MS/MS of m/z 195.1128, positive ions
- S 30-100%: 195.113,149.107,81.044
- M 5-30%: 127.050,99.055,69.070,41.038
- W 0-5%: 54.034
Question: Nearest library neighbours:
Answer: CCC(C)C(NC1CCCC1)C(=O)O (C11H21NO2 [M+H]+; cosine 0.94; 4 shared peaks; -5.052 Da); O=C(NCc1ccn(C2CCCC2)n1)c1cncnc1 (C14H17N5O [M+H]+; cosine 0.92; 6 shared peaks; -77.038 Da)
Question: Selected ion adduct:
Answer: [M+H]+
Question: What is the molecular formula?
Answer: C10H14N2O2
Question: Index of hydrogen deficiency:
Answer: 5
Question: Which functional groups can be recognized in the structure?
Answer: carboxylic acid, pyrazole
Question: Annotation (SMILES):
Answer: O=C(O)Cc1ccn(C2CCCC2)n1
Question: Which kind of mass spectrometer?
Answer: Orbitrap ID-X
Question: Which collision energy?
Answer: stepped or merged NCE 15/20/30/60
